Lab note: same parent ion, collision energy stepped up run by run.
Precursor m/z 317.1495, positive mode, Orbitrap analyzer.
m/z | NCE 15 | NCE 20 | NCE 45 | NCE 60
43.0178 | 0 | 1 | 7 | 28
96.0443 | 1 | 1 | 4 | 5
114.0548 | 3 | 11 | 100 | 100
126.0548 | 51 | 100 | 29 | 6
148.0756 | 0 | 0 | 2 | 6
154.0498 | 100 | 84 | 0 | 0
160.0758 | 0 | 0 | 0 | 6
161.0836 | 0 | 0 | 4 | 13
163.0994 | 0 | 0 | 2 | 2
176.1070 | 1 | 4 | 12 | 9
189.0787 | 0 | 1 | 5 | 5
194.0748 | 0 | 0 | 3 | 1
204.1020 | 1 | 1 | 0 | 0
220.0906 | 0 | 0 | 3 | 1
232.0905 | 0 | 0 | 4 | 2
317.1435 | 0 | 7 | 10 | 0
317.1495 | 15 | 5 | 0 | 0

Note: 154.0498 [C7H8NO3+] is the top peak at low CE, replaced by 114.0548 [C5H8NO2+] once the energy is high.
ADDUCT: [M+H]+
FRAGMENTS: 176.1070 C11H14NO+, 161.0836 C10H11NO+, 154.0498 C7H8NO3+, 126.0548 C6H8NO2+, 114.0548 C5H8NO2+, 43.0178 C2H3O+
FORMULA: C17H20N2O4
SMILES: COc1cccc2c1N(C(=O)COCc1cc(C)on1)CCC2
